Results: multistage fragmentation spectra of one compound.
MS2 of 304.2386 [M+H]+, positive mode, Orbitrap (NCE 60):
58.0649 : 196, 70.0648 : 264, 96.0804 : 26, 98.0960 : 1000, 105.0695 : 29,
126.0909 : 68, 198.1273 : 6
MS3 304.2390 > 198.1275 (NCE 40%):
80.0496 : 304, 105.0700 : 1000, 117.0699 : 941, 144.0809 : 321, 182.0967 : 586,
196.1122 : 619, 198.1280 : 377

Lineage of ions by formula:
C18H30N3O+ -(C4H14N2O)-> C14H16N+
FORMULA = C18H29N3O
SMILES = C1CCN(C)CC1C(=O)NCC(c1ccc(C)cc1)N(C)C
